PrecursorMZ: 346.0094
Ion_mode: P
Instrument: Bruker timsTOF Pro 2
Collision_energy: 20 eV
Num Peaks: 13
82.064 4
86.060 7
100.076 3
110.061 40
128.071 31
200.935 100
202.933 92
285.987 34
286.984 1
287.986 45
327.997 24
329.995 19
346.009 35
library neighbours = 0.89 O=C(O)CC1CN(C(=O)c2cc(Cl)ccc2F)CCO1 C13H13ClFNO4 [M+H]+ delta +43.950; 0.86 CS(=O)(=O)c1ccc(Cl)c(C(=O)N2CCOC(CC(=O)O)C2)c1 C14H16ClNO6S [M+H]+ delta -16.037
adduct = [M+H]+
formula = C13H13BrFNO4
fragments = 327.997 C13H12BrFNO3+, 285.987 C11H10BrFNO2+, 200.935 C7H3BrFO+, 128.071 C6H10NO2+, 86.060 C4H8NO+, 82.064 C5H8N+
neutral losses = H2O (water) to 327.997; C2H4O2 (acetic acid) to 285.987
diagnostic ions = 100.076 = methylene-morpholinium
name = 2-[4-(4-bromo-3-fluorobenzoyl)morpholin-2-yl]acetic acid
smiles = O=C(O)CC1CN(C(=O)c2ccc(Br)c(F)c2)CCO1
